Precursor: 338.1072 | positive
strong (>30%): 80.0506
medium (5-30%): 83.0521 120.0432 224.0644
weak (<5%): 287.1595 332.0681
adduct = [M+H]+
neutral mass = 337.0986
formula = C14H13F2N5O3
smiles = N#CC1(c2nc(-c3cnc(OCC(F)F)cn3)no2)CCOCC1
name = 4-{3-[5-(2,2-difluoroethoxy)pyrazin-2-yl]-1,2,4-oxadiazol-5-yl}oxane-4-carbonitrile
instrument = Bruker timsTOF Pro 2
collision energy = 60 eV
ccs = 184.4
